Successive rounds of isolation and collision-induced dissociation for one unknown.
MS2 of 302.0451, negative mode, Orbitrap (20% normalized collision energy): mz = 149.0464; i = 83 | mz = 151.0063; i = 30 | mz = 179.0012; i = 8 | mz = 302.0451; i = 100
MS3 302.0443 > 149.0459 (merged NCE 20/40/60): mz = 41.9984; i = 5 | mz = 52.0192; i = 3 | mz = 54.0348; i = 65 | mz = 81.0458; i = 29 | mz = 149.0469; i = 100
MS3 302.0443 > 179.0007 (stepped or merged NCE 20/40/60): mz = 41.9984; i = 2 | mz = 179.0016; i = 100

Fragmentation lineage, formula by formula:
C13H9ClN5O2- -(C5H5N3O)-> C8H4ClN2O-
adduct: [M-H]-
formula: C13H10ClN5O2
smiles: Cn1nccc1C(=O)Nc1nnc(-c2ccccc2Cl)o1
